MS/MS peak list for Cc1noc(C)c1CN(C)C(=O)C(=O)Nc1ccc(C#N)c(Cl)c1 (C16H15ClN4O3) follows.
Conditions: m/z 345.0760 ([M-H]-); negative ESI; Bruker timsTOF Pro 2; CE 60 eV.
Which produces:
- productMz=88.019; height=7
- productMz=96.046; height=10
- productMz=113.015; height=18
- productMz=113.998; height=8
- productMz=115.030; height=100
- productMz=141.010; height=11
- productMz=151.007; height=75
- productMz=176.986; height=7
